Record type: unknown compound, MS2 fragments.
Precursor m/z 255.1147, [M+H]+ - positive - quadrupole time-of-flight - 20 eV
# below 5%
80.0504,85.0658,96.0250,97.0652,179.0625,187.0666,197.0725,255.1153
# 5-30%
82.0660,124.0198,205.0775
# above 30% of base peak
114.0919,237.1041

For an [M+H]+ ion, the uncharged species has mass 255.1147 - 1.0073 = 254.1074 Da.
For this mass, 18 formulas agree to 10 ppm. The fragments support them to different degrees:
C9H16F2N2O4 -1.5 ppm, 86%
C12H15FN2O3 +3.0 ppm, 96%
C7H16ClFN6O +6.3 ppm, 88%
C6H16FN6O2P +7.0 ppm, 92%
C15H14N2O2 +7.5 ppm, 89%
The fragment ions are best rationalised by C12H15FN2O3 (delta +3.0 ppm, RDBE 6).
Interpreting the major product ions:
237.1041 C12H14FN2O2+, loss of water (H2O)
205.0775 C11H10FN2O+, loss of CH6O2
124.0198 C6H3FNO+, loss of C6H13NO2
114.0919 C6H12NO+, loss of C6H4FNO2
82.0660 C5H8N+, loss of C7H8FNO3
Verdict: COC1CC(CO)N(C(=O)c2ccc(F)cn2)C1 (formula C12H15FN2O3).
